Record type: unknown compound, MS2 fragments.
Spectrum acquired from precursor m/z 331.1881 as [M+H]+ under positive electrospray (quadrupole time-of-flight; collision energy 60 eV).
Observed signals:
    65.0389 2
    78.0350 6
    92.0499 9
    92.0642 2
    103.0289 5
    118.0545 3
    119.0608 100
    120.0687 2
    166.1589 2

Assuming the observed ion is [M+H]+, M is 331.1881 - 1.0073 = 330.1808 Da.
Mass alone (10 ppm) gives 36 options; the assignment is C16H22N6O2, error +1.2 ppm, RDBE 9.
MS2 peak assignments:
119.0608 C7H7N2+, loss of C9H16N4O2
103.0289 C6H3N2+, loss of C10H20N4O2
92.0499 C6H6N+, loss of C10H17N5O2
78.0350 C5H4N+, loss of C11H19N5O2
Likely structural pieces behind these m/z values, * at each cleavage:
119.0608 *Cc1cc(C#N)n(C)c1
103.0289 *c1cc(C#N)n(C)c1
92.0499 *Cc1cc(*)n(C)c1
78.0350 *c1cc(*)n(C)c1
Formula C16H22N6O2 - structure CCn1c(C2CC(OC)CN2Cc2cc(C#N)n(C)c2)n[nH]c1=O.
